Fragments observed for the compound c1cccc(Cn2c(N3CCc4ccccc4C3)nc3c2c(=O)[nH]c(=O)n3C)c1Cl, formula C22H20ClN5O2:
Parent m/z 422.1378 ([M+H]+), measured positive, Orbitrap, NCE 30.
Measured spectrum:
117.070 30 C9H9+
125.015 96 C7H6Cl+
280.096 63
282.099 26 C14H12N5O2+
296.115 127 C15H14N5O2+
297.122 999 C15H15N5O2+
422.138 214 C22H21ClN5O2+
